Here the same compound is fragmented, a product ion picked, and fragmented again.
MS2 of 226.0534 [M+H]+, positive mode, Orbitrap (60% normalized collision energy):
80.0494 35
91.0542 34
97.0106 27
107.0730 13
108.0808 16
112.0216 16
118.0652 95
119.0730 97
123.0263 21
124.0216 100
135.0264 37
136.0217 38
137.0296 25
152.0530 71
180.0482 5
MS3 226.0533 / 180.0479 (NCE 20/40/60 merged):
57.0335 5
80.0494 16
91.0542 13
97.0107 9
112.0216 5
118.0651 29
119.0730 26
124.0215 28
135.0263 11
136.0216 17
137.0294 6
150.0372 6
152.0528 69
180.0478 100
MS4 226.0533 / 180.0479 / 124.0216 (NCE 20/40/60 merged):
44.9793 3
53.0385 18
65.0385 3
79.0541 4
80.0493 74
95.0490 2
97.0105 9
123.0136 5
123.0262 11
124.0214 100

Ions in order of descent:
C10H12NO3S+, minus CH2O2 gives C9H10NOS+, minus C3H4O gives C6H6NS+
Molecular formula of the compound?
C10H11NO3S
2D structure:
O=C(O)CN1C(=O)CCCc2sccc21
